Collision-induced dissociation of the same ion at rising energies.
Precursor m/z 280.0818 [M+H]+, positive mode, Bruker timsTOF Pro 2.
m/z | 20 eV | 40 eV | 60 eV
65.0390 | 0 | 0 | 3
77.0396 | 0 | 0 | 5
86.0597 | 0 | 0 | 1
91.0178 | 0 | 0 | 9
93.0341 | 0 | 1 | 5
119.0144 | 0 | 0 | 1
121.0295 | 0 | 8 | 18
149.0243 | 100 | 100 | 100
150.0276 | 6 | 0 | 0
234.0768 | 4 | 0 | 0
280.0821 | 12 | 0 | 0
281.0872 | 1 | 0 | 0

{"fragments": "149.0243 C8H5O3+; 121.0295 C7H5O2+", "formula": "C13H13NO6", "smiles": "O=C(O)C1CN(C(=O)c2cccc3c2OCO3)CCO1", "name": "4-(1,3-dioxaindane-4-carbonyl)morpholine-2-carboxylic acid"}
